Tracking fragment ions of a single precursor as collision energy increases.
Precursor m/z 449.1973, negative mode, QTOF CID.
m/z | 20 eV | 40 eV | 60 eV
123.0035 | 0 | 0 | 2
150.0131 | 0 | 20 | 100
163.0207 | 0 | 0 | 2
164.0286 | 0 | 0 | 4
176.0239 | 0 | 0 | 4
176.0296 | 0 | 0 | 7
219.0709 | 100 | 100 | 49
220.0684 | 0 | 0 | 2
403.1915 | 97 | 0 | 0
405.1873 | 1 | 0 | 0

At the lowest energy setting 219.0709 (C10H11N4S-) is the base peak; at the highest, 150.0131 (C6H4N3S-) is.
ADDUCT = [M+HCOO]-
FRAGMENTS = 403.1915 C19H27N6O2S-; 219.0709 C10H11N4S-; 150.0131 C6H4N3S-
FORMULA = C19H28N6O2S
SMILES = CC(C)CC(NC(=O)N1CCN(c2ncnc3sccc23)CC1)C(=O)N(C)C
NAME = N,N,4-trimethyl-2-[(4-{thieno[2,3-d]pyrimidin-4-yl}piperazine-1-carbonyl)amino]pentanamide
